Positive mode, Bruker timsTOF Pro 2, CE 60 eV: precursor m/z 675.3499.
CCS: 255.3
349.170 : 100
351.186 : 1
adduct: [2M+Na]+
neutral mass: 326.1806
formula: C17H24F2N2O2
fragments: 349.170 C17H24F2N2NaO2+
